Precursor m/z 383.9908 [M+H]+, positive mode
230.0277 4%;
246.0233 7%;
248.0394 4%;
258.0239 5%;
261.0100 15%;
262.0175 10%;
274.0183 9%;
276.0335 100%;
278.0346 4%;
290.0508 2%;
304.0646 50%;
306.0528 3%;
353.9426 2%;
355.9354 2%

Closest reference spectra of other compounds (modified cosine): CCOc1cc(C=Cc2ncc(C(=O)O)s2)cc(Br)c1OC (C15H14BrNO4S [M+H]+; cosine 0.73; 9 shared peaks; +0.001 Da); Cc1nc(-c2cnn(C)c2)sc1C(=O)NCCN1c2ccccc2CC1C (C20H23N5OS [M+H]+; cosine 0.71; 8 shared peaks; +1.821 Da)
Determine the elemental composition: C15H14BrNO4S
Key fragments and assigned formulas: 304.0646 C15H14NO4S+; 276.0335 C13H10NO4S+; 274.0183 C13H8NO4S+; 258.0239 C13H8NO3S+; 246.0233 C12H8NO3S+
NEUTRAL_LOSSES: BrH (hydrogen bromide) to 304.0646
2D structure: CCOc1c(Br)cc(C=Cc2ncc(C(=O)O)s2)cc1OC
Instrument: Bruker timsTOF Pro 2
Energy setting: 40 eV
CCS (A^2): 187.2
